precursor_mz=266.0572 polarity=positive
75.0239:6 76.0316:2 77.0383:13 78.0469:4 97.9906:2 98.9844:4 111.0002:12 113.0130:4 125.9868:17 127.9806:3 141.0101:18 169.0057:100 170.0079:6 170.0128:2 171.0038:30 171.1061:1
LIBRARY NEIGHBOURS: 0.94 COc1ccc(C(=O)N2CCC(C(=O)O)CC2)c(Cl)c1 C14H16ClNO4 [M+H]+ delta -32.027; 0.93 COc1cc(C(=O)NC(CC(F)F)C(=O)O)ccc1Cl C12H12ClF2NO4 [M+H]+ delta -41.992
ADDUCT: [M+H-NH3]+
NEUTRAL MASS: 282.0771
FORMULA: C13H15ClN2O3
SMILES: C(=O)(c1ccc(Cl)c(OC)c1)N1CCCC1C(N)=O
INSTRUMENT: Bruker timsTOF Pro 2
COLLISION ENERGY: 20/40/60 eV combined
CCS: 164.7
